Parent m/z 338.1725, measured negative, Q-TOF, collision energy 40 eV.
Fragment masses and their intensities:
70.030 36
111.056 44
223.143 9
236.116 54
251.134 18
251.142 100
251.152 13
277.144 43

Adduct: [M+HCOO]-
Candidate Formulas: C8H23N9OS (-1.1 ppm), C15H23N3O3 (+1.2 ppm), C13H28NO4P (-4.4 ppm); 13 CHNOPSFCl formulas within 10 ppm
Formula: C15H23N3O3
Rdbe: 6
Smiles: Cc1noc(C)c1NC(=O)NC1CCOC2(CCCC2)C1
